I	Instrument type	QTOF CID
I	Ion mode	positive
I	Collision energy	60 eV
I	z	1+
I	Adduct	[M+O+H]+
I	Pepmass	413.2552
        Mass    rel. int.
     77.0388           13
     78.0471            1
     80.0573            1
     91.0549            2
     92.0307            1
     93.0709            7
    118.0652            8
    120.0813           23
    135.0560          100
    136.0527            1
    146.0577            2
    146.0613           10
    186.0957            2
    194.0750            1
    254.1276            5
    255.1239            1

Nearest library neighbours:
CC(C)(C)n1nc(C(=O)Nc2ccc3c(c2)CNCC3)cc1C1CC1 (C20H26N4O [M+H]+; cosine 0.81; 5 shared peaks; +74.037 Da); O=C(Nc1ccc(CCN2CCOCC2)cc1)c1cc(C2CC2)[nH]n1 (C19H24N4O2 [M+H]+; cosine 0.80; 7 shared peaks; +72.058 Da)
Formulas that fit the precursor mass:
C23H32N4O2 (+1.2 ppm), C13H30F2N10O2 (+2.2 ppm), C23H40OS2 (+2.4 ppm), C21H31F3N4 (+7.4 ppm), C20H42ClO3P (-7.6 ppm); 42 CHNOPSFCl formulas within 10 ppm
Determine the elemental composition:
C23H32N4O2
What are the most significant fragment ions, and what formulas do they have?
135.0560 C7H7N2O+, 120.0813 C8H10N+, 77.0388 C6H5+
Give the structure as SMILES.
CC(C)(C)n1nc(C(=O)NCc2ccccc2CN2CCC(O)C2)cc1C1CC1
